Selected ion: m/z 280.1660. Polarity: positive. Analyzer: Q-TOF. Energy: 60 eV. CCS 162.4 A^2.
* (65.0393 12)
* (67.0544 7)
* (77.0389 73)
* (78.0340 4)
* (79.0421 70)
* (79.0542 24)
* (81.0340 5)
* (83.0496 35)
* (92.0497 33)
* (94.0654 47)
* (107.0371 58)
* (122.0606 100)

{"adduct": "[M+H]+", "candidate_formulas": "C14H21N3O3 (+1.5 ppm), C12H26NO4P (-4.4 ppm), C9H22ClN7O (+4.6 ppm), C14H24ClF2N (+7.8 ppm), C14H21F4N (-8.2 ppm); 10 CHNOPSFCl formulas within 10 ppm", "formula": "C14H21N3O3", "precursor_ion": "C14H22N3O3+", "fragments": "122.0606 C7H8NO+, 79.0421 C5H5N+, 77.0389 C6H5+", "smiles": "COc1cccc(CNC(=O)N(C)CC2CCOC2)n1", "name": "1-[(6-methoxypyridin-2-yl)methyl]-3-methyl-3-[(oxolan-3-yl)methyl]urea"}
